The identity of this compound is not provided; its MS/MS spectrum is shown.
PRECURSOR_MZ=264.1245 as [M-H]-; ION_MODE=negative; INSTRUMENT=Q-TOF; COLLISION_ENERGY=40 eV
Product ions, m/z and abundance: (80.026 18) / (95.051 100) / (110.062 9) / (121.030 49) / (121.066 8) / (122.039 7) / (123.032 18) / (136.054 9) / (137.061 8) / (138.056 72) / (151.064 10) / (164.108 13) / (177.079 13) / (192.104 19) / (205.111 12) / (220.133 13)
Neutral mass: 265.1314. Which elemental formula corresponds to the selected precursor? C14H18NO4-. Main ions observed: 192.104 C11H14NO2-; 138.056 C7H8NO2-; 123.032 C6H5NO2-; 121.030 C7H5O2-; 95.051 C6H7O-. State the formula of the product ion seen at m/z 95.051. C6H7O-. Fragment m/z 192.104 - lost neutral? C3H4O2. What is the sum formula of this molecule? C14H19NO4. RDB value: 6. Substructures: carboxylic acid, amide, piperidine, furan. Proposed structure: CCc1occc1C(=O)N1CCC(CC(=O)O)CC1. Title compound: 2-[1-(2-ethylfuran-3-carbonyl)piperidin-4-yl]acetic acid.
